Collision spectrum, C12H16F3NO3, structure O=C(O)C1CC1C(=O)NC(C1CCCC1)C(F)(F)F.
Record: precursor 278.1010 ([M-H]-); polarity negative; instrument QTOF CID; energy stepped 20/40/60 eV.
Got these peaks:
68.997 47 CF3-
119.030 2
164.108 15 C10H14NO-
214.104 2 C11H14F2NO-
234.111 98 C11H15F3NO-
278.101 100 C12H15F3NO3-
Collision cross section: 157.0
